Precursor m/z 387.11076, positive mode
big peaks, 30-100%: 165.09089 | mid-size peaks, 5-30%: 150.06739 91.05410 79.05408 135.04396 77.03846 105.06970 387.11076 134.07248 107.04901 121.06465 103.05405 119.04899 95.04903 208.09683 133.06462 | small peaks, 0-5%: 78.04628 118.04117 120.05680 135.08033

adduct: [M+H]+
neutral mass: 386.1033
formula: C20H19ClN2O4
diagnostic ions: 121.06465 = methoxybenzyl, 107.04901 = hydroxybenzyl, 91.05410 = benzyl/tropylium, 77.03846 = phenyl
smiles: COc1ccc(CCNC(=O)c2cc(-c3ccccc3Cl)on2)cc1OC
name: 5-(2-chlorophenyl)-N-[2-(3,4-dimethoxyphenyl)ethyl]-1,2-oxazole-3-carboxamide
instrument: Orbitrap ID-X, MSn scans merged into one pseudo-MS2
collision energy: stepped or merged NCE 15/20/30/40/60
